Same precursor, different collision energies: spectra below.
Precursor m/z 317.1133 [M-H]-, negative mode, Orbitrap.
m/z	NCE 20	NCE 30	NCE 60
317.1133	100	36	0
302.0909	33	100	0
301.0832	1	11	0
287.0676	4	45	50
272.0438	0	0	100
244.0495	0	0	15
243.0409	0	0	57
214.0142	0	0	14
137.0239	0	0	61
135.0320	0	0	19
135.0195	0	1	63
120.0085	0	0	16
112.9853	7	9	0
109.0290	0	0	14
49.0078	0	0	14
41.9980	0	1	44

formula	C16H18N2O5
smiles	c1(NC(=O)c2cc(OC)c(OC)c(OC)c2)ccc(OC)nc1
